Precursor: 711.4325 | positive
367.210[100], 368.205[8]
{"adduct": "[2M+Na]+", "formula": "C19H28N4O2", "fragments": "367.210 C19H28N4NaO2+", "instrument": "Bruker timsTOF Pro 2", "collision_energy": "40 eV", "ccs": "268.1"}
